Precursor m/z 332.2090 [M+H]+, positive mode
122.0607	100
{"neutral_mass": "331.2008", "formula": "C17H25N5O2", "smiles": "n1(C)c(CC2CCCCC2NC(=O)c2ccn(C)c2C)n[nH]c1=O", "instrument": "Bruker timsTOF Pro 2", "collision_energy": "40 eV", "ccs": "184.1"}
